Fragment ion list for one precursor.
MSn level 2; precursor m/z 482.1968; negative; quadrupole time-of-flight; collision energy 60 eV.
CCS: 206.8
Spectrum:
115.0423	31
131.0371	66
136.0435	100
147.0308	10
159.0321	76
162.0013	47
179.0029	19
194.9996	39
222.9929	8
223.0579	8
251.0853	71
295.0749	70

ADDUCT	[M+HCOO]-
FRAGMENTS	295.0749 C13H15N2O4S-; 251.0853 C12H15N2O2S-; 136.0435 C4H10NO2S-
FORMULA	C21H31N3O5S
GROUPS	amide; sulfonamide; benzene ring; piperidine
SMILES	CCN(CC)S(=O)(=O)c1cccc(C(=O)NCC(=O)N2CCCC3COCCC32)c1
